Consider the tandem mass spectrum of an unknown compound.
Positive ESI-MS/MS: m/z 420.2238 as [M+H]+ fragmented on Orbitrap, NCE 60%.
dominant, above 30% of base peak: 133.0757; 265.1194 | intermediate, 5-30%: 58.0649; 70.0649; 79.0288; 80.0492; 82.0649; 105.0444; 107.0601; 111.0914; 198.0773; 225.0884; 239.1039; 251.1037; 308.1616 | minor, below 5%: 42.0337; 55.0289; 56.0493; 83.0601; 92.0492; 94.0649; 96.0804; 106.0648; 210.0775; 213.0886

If [M+H]+ is correct, the neutral compound is 420.2238 - 1.0073 = 419.2165 Da.
Mass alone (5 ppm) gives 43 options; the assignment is C21H25N9O, error -4.0 ppm, RDBE 14.
Assigned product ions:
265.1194 C14H13N6+, loss of C7H13N3O
239.1039 C12H11N6+, loss of C9H15N3O
225.0884 C11H9N6+, loss of C10H17N3O
111.0914 C6H11N2+, loss of C15H15N7O
107.0601 C6H7N2+, loss of C15H19N7O
105.0444 C6H5N2+, loss of C15H21N7O
80.0492 C5H6N+, loss of C16H20N8O
79.0288 C4H3N2+, loss of C17H23N7O
70.0649 C4H8N+, loss of C17H18N8O
Fragments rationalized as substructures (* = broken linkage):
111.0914 *CN1CCCN(*)CC1
80.0492 *c1cccnc1
Hence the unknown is CC(C)c1noc(CN2CCCN(c3ccc4nnc(-c5cccnc5)n4n3)CC2)n1, corresponding to C21H25N9O.
